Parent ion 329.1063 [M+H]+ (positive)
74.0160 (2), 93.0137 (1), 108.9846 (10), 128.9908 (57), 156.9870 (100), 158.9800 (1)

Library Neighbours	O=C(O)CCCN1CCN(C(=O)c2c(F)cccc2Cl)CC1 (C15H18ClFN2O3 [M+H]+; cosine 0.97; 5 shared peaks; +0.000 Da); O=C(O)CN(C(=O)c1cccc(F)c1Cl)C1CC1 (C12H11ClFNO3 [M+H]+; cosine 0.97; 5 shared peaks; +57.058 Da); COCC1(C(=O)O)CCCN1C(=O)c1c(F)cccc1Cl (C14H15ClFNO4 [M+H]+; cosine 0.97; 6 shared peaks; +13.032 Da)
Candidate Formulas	C15H18ClFN2O3 (+0.1 ppm), C17H17N2O3P (+4.1 ppm), C11H22ClFN4S2 (+9.7 ppm); 67 CHNOPSFCl formulas within 10 ppm
Formula	C15H18ClFN2O3
Fragments	156.9870 C7H3ClFO+, 128.9908 C6H3ClF+
Rdbe	7
Groups	carboxylic acid; amide; tertiary amine; benzene ring; piperazine; aryl fluoride; aryl chloride
Smiles	C1CN(CCCC(=O)O)CCN1C(=O)c1ccc(Cl)cc1F
Name	4-[4-(4-chloro-2-fluorobenzoyl)piperazin-1-yl]butanoic acid
Instrument	Bruker timsTOF Pro 2
Collision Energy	60 eV
Ccs	177.1
